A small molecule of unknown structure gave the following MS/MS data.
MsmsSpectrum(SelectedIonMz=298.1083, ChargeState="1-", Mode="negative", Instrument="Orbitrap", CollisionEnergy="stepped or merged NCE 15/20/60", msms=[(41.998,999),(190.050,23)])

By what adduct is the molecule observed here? [M-H]-
Write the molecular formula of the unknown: C17H17NO4
Assigned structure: c1ccc(COC(=O)NCC(C(=O)O)c2ccccc2)cc1
